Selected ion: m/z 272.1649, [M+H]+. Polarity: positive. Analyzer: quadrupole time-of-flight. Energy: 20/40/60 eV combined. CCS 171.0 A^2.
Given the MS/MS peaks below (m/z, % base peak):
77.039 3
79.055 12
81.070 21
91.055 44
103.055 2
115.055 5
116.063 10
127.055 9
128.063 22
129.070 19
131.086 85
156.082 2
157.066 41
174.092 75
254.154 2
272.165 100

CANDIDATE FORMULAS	C17H21NO2 (+1.5 ppm), C12H24F3NS (-2.0 ppm), C11H23F2NO4 (-7.0 ppm); 12 CHNOPSFCl formulas within 10 ppm
FORMULA	C17H21NO2
DIAGNOSTIC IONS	91.055 = benzyl/tropylium, 77.039 = phenyl
SMILES	O=C(NC1CCC(O)CC1)c1ccc2c(c1)CCC=C2
